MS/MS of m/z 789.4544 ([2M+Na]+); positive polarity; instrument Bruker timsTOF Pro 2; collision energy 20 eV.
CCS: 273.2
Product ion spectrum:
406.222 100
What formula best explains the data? C21H29N5O2. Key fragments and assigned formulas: 406.222 C21H29N5NaO2+. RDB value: 10.
